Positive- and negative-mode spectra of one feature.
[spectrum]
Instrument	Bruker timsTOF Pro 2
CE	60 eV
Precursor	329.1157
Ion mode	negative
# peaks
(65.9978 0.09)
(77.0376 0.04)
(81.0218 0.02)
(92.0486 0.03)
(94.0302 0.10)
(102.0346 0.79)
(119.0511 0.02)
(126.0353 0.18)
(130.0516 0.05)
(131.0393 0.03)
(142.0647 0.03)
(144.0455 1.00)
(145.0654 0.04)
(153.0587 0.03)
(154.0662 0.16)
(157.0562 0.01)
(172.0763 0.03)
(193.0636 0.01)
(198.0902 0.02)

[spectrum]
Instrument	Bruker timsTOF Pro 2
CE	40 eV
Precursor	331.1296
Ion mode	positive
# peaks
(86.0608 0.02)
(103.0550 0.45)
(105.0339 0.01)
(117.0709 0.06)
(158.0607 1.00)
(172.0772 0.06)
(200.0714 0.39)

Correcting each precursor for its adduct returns 330.1230 from 329.1157 as [M-H]-; 330.1223 from 331.1296 as [M+H]+.
Q: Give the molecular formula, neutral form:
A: C17H18N2O5
Q: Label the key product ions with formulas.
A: from the [M-H]- precursor, 154.0662 C11H8N-; 144.0455 C9H6NO-; 126.0353 C9H4N-; 94.0302 C5H4NO-; 65.9978 C3NO-
Q: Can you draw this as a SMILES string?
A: C1COCC(C(=O)O)N1C(=O)CCc1ncc(-c2ccccc2)o1
